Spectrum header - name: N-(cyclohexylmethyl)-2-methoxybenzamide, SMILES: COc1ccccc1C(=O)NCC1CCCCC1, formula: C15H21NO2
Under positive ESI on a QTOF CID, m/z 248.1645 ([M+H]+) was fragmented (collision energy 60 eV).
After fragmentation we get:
Intense (above 30% of base peak): [77.039 / 92.026]
Moderate (5-30%): [79.054 / 105.034 / 120.021 / 135.045]
